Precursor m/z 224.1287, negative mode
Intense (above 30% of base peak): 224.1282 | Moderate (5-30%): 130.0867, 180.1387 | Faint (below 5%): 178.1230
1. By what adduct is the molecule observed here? [M-H]-
2. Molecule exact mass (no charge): 225.1365
3. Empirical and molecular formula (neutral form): C12H19NO3
4. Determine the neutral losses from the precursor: CO2 (carbon dioxide) to 180.1387
5. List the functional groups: carboxylic acid, amide
6. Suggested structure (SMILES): CC(C)(C)C(NC(=O)C1CC=CC1)C(=O)O
7. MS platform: Orbitrap ID-X
8. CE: NCE 20
